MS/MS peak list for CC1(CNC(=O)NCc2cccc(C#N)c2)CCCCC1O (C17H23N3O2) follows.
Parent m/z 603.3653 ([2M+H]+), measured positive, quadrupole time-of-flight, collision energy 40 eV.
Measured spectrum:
126.1288		51 C8H16N+,
176.0829		45 C9H10N3O+,
188.0826		58 C10H10N3O+,
284.1763		999 C17H22N3O+,
302.1871		325 C17H24N3O2+
CCS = 235.2
